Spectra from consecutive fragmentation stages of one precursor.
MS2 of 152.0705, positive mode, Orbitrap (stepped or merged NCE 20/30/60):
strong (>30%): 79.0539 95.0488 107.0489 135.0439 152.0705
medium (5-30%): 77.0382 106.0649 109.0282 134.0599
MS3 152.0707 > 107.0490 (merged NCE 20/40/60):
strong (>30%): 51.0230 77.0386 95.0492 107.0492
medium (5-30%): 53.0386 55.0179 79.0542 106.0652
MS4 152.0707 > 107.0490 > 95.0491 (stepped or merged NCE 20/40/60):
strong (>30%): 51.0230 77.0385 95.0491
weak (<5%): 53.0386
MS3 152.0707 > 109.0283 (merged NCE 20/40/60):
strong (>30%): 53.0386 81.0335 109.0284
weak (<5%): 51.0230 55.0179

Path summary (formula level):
C8H10NO2+ -(CH3NO)-> C7H7O+ -(C)-> C6H7O+
C8H10NO2+ -(C2H5N)-> C6H5O2+
Q: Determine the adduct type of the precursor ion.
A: [M+H-H2O]+
Q: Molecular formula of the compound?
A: C8H11NO3
Q: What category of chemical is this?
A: Phenols / Benzenediols
Q: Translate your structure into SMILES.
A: NCC(O)c1ccc(O)c(O)c1
Q: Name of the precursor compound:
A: norepinephrine
Q: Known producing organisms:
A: Vicia faba, Portulaca oleracea, Homo sapiens, Portulaca grandiflora
